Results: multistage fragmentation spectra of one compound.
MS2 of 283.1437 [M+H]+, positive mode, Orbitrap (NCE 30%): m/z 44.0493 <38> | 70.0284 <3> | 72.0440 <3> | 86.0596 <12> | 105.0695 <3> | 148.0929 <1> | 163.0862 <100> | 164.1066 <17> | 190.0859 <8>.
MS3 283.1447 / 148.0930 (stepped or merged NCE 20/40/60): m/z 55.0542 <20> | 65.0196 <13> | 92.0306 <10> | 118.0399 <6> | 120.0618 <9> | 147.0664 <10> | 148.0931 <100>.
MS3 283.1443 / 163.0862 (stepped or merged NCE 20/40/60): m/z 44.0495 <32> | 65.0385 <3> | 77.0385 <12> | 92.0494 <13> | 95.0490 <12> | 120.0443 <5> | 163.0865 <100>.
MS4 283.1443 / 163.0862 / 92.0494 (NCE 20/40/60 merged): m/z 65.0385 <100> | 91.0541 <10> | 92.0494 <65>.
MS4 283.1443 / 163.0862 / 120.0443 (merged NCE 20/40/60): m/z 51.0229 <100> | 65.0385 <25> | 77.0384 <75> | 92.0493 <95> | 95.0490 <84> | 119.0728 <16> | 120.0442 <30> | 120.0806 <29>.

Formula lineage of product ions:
C17H19N2O2+, minus C8H8O gives C9H11N2O+, minus C3H5NO gives C6H6N+
C17H19N2O2+, minus C8H8O gives C9H11N2O+, minus C2H5N gives C7H6NO+
State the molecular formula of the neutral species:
C17H18N2O2
SMILES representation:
O=C(Nc1ccccc1)N1CCOCC1c1ccccc1
